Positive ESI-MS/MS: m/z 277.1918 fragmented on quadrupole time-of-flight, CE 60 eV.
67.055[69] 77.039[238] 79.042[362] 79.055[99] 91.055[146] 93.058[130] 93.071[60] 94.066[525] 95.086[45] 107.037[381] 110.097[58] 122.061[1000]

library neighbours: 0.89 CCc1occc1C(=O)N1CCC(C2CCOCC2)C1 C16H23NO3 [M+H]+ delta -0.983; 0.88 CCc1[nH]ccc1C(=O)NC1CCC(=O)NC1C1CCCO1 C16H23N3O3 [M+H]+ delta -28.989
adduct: [M+H]+
formula: C16H24N2O2
fragments: 122.061 C7H8NO+; 107.037 C6H5NO+; 94.066 C6H8N+; 93.058 C6H7N+; 91.055 C7H7+; 79.055 C6H7+; 79.042 C5H5N+; 77.039 C6H5+
smiles: CCc1[nH]ccc1C(=O)N1CCC2(CCOCC2)C1C
name: 2-(2-ethyl-1H-pyrrole-3-carbonyl)-1-methyl-8-oxa-2-azaspiro[4.5]decane
